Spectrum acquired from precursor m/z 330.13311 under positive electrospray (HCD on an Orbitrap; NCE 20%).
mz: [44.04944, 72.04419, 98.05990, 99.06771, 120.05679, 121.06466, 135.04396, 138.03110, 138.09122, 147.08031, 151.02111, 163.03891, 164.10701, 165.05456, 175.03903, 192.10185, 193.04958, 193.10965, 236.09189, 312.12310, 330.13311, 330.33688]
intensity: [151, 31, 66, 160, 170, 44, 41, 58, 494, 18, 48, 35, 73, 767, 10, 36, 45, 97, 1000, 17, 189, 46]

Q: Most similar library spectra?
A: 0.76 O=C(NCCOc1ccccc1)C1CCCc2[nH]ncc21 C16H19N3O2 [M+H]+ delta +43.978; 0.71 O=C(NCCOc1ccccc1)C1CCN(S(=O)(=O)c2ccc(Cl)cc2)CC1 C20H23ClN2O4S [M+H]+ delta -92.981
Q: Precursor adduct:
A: [M+H]+
Q: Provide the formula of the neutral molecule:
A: C18H19NO5
Q: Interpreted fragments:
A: 236.09189 C12H14NO4+, 165.05456 C9H9O3+, 138.09122 C8H12NO+, 120.05679 C8H8O+, 99.06771 C5H9NO+
Q: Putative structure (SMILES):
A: CC(Oc1ccc2c(c1)OCO2)C(=O)NCCOc1ccccc1
